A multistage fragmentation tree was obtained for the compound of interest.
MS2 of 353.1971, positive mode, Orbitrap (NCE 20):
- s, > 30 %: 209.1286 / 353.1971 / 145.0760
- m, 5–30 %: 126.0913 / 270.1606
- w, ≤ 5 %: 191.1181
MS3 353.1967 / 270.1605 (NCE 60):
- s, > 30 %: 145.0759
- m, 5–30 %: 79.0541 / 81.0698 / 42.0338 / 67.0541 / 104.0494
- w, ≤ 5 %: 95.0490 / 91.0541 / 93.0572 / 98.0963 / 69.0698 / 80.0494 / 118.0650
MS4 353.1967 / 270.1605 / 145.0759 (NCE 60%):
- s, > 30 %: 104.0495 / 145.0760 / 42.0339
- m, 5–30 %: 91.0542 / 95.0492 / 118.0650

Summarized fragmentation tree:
C20H25N4O2+, minus C4H5NO gives C16H20N3O+, minus C7H11NO gives C9H9N2+
1. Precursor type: [M+H]+
2. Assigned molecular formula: C20H24N4O2
3. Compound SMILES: Cc1cc(CNC2CC(Cn3ccnc3-c3ccccc3)CC2O)no1
